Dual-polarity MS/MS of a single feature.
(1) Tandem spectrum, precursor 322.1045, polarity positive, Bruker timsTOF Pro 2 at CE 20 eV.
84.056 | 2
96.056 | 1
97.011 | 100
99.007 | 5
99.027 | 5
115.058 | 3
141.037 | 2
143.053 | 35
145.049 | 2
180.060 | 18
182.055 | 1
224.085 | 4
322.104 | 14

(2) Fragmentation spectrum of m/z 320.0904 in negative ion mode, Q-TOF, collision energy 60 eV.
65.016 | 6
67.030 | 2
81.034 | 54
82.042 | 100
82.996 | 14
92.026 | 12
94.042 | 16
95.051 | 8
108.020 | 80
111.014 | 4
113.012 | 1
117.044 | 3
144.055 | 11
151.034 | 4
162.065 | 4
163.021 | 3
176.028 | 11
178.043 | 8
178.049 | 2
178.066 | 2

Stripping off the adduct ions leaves 321.0972 from 322.1045 as [M+H]+; 321.0977 from 320.0904 as [M-H]-.
Q: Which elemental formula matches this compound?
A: C15H19N3OS2
Q: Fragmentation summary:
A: from the [M+H]+ precursor, 224.085 C10H14N3OS+, 180.060 C8H10N3S+, 143.053 C7H11OS+, 99.027 C5H7S+, 97.011 C5H5S+
Q: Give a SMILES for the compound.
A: O=C(CC1CCSCC1)Nc1ccnn1Cc1ccsc1
Q: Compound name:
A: 2-(thian-4-yl)-N-{1-[(thiophen-3-yl)methyl]-1H-pyrazol-5-yl}acetamide
